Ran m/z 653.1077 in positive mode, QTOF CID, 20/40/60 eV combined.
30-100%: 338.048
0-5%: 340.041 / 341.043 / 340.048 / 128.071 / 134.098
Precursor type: [2M+Na]+. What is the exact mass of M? 315.0599. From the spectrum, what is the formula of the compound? C13H17NO4S2. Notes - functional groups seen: carboxylic acid, sulfonamide, pyrrolidine, thiophene. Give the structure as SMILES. Cc1cc(S(=O)(=O)N2CC3CCCC3C2)sc1C(=O)O. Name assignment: 3-methyl-5-{octahydrocyclopenta[c]pyrrole-2-sulfonyl}thiophene-2-carboxylic acid.
